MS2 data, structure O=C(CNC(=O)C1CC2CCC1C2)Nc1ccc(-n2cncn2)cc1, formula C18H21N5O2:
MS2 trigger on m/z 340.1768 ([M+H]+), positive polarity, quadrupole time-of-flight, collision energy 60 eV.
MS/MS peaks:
218.1039|11 187.0619|40 173.0831|100 171.0674|6 161.0826|32 160.0757|12 160.0517|7 146.0719|12 145.0642|11 144.0564|7 134.0719|32 119.0610|9 118.0534|16 117.0459|6 107.0610|6 95.0868|26
